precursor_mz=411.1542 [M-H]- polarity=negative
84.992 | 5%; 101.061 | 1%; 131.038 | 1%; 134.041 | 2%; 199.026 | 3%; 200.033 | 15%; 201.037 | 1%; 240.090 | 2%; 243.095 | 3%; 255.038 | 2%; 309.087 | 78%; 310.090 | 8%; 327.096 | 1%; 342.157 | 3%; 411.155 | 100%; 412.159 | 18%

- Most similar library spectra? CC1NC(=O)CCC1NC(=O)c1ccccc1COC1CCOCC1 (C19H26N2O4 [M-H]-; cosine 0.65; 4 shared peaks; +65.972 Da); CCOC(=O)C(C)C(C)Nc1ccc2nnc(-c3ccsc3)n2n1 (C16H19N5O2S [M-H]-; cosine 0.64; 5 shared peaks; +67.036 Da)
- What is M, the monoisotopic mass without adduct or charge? 412.1610
- Formula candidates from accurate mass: C20H23F3N2O4 (+1.2 ppm), C12H22F2N8O6 (-3.8 ppm), C11H25FN10O2S2 (+6.6 ppm), C15H30ClFN6S2 (-7.6 ppm); 150 CHNOPSFCl formulas within 10 ppm
- What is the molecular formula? C20H23F3N2O4
- Elemental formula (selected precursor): C20H22F3N2O4-
- Fragment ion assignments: 200.033 C9H5F3NO-; 84.992 CF3O-
- Which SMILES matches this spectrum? O=C(c1cc2ccc(OC(F)(F)F)cc2[nH]1)N1CCC(OC2CCOCC2)CC1
- Instrument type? Bruker timsTOF Pro 2
- CE: 40 eV
- Collision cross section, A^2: 205.1
